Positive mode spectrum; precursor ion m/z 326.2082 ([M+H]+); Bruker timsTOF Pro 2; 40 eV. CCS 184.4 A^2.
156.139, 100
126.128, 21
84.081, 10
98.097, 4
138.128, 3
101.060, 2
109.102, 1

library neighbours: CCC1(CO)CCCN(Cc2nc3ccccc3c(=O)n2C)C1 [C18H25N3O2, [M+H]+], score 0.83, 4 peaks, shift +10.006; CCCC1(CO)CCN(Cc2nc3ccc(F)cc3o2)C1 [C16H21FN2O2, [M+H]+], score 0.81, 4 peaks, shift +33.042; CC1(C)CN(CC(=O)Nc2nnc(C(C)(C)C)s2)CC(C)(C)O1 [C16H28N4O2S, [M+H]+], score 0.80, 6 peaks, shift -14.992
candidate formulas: C16H33ClFNS (+0.9 ppm), C16H27N3O4 (+2.4 ppm), C14H32NO5P (-2.7 ppm); 22 CHNOPSFCl formulas within 10 ppm
formula: C16H27N3O4
precursor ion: C16H28N3O4+
fragments: 156.139 C9H18NO+, 126.128 C8H16N+, 98.097 C6H12N+, 84.081 C5H10N+
rdbe: 5
groups: methoxy; tertiary amine; morpholine
smiles: COC1(c2nnc(CN3CC(C)(C)OC(C)(C)C3)o2)CCOC1
